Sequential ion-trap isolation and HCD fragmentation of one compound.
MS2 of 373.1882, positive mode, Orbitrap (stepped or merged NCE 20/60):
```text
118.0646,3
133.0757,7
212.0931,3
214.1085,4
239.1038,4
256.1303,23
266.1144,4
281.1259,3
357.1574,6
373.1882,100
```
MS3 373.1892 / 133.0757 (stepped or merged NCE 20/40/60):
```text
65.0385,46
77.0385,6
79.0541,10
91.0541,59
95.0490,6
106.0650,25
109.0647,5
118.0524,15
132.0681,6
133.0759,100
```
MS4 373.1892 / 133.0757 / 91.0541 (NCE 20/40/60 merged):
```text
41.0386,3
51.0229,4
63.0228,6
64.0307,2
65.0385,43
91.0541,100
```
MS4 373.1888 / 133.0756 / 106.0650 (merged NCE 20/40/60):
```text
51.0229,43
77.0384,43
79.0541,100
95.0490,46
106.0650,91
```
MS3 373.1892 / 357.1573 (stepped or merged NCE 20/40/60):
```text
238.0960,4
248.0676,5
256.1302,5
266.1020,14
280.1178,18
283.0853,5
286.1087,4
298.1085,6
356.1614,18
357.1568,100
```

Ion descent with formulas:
C20H21N8+, minus CH4 gives C19H17N8+
{"adduct": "[M+H]+", "formula": "C20H20N8", "smiles": "Cc1ccc(Nc2nc3c(N)nnc(N)c3nc2Nc2ccc(C)cc2)cc1", "name": "GNF-Pf-285"}
